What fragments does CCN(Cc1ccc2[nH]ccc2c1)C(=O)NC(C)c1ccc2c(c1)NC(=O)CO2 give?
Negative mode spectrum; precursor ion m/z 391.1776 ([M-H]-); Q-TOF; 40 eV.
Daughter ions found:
strong (>30%): 191.0827 [C10H11N2O2-] 262.1203 [C13H16N3O3-] 148.0409 [C8H6NO2-]
medium (5-30%): 174.0562 [C10H8NO2-] 163.0879 [C9H11N2O-] 146.0613 [C9H8NO-]
weak (<5%): 144.0459 [C9H6NO-] 116.0513 [C8H6N-] 217.0610 [C11H9N2O3-] 106.0303 [C6H4NO-] 189.0665 [C10H9N2O2-]
CCS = 189.5
